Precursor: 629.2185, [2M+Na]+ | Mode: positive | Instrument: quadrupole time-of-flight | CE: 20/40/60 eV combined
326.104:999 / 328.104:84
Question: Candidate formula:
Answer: C13H21NO5S
Question: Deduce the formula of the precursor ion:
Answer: C26H42N2NaO10S2+
Question: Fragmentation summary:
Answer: 326.104 C13H21NNaO5S+
